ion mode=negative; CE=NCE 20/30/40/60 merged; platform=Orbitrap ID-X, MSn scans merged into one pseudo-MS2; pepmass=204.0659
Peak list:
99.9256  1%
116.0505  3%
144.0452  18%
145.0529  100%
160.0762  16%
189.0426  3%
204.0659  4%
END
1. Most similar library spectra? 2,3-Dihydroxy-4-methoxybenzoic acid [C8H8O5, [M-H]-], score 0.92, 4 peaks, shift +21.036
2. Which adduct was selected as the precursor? [M-H]-
3. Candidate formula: C11H11NO3
4. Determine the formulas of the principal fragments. 160.0762 C10H10NO-, 145.0529 C9H7NO-, 144.0452 C9H6NO-
5. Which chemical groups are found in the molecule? carboxylic acid, methoxy, benzene ring, indole
6. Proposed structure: COc1ccc2[nH]c(C)c(C(=O)O)c2c1
